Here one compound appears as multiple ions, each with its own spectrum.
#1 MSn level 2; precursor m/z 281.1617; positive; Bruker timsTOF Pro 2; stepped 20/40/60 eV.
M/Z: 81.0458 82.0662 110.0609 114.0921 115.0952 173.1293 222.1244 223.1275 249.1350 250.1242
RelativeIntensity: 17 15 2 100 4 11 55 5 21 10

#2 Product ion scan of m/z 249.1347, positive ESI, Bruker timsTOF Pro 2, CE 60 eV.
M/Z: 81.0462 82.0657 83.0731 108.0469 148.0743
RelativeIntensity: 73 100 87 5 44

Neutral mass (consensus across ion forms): 280.1544 from 281.1617 as [M+H]+; 280.1536 from 249.1347 as [M+H-CH3OH]+
formula	C13H20N4O3
fragments	from the [M+H-CH3OH]+ precursor, 83.0731 C5H9N+, 82.0657 C5H8N+, 81.0462 C4H5N2+
name	2-(methoxymethyl)-N-methyl-1-[2-(1H-pyrazol-5-yl)acetyl]pyrrolidine-2-carboxamide
smiles	CNC(=O)C1(COC)CCCN1C(=O)Cc1ccn[nH]1
